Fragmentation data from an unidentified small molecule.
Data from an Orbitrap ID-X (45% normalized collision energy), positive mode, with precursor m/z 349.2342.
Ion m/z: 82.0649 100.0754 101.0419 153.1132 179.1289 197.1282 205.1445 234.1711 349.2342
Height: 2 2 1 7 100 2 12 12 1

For [M+H]+ the neutral molecule weighs 349.2342 - 1.0073 = 348.2269.
Candidates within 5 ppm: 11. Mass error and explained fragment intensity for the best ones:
C12H29ClN10 +1.2 ppm, 7%
C17H28N6O2 -1.3 ppm, 99%
C16H32N2O6 +2.5 ppm, 11%
C14H29FN6O3 -4.6 ppm, 8%
m/z 179.1289 is explained by C17H28N6O2 as C9H15N4+; no subformula of C16H32N2O6 matches it.
The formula C17H28N6O2 best accounts for the observed fragments, at -1.3 ppm and RDBE 7.
Going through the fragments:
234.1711 C12H20N5+, loss of C5H9NO2
205.1445 C11H17N4+, loss of C6H12N2O2
179.1289 C9H15N4+, loss of C8H14N2O2
153.1132 C7H13N4+, loss of C10H16N2O2
Substructures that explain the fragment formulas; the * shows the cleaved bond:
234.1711 *CN1CCN(c2nc(C)cc(N(C)C)n2)CC1
205.1445 *CCN(CC*)c1nc(C)cc(N(C)C)n1
153.1132 *N(*)c1nc(C)cc(N(C)C)n1
Assigned: 2-{4-[4-(dimethylamino)-6-methylpyrimidin-2-yl]piperazin-1-yl}-1-(morpholin-4-yl)ethan-1-one / C17H28N6O2 / C1CN(c2nc(C)cc(N(C)C)n2)CCN1CC(=O)N1CCOCC1
